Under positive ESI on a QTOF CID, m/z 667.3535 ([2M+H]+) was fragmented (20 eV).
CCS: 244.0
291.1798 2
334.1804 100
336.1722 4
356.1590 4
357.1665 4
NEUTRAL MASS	333.1722
FORMULA	C14H27N3O4S
